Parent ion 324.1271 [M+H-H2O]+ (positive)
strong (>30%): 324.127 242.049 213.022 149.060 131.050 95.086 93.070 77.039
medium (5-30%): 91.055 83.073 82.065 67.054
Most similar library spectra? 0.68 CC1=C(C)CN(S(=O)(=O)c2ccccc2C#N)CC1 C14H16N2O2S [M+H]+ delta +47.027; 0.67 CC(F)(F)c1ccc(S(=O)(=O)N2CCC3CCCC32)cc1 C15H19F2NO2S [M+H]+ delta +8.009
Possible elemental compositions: C16H21ClFN3O2 (-0.7 ppm), C16H23NO5S (+2.0 ppm), C10H24N5O4PS (+5.1 ppm), C9H15F4N9O (-9.3 ppm), C12H19N7O3S (+9.9 ppm); 53 CHNOPSFCl formulas within 10 ppm
What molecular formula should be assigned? C16H23NO5S
What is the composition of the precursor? C16H22NO4S+
Tentative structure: Cc1ccc(S(=O)(=O)NCCCC2(O)CCC2)c(C)c1C(=O)O
Instrument: Bruker timsTOF Pro 2
Collision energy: stepped 20/40/60 eV
CCS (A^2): 170.0
